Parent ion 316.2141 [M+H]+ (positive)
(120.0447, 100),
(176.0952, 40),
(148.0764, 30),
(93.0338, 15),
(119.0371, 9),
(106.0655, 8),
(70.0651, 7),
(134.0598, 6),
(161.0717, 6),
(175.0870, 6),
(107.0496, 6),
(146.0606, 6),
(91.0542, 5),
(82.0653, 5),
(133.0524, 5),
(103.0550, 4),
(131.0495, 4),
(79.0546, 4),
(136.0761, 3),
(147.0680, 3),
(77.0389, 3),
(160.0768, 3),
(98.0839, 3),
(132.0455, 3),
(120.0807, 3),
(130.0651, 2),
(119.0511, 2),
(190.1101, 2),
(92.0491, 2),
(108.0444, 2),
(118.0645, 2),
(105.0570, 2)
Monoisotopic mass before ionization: 315.2059
Formula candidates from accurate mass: C14H26FN5O2 (-0.7 ppm), C17H25N5O (+2.9 ppm), C16H30ClN3O (-2.9 ppm), C14H29N5OS (-7.8 ppm); 10 CHNOPSFCl formulas within 10 ppm
Which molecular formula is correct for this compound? C17H25N5O
Write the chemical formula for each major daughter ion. 176.0952 C8H10N5+, 161.0717 C9H9N2O+, 148.0764 C9H10NO+, 134.0598 C8H8NO+, 120.0447 C7H6NO+, 106.0655 C7H8N+, 93.0338 C6H5O+, 70.0651 C4H8N+
Structural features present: phenol, tertiary amine, aniline nitrogen, benzene ring, piperazine
What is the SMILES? CCCn1c(C)nnc1CN1CCN(c2ccccc2O)CC1
MS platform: Bruker timsTOF Pro 2
Energy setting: 60 eV
CCS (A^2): 175.8
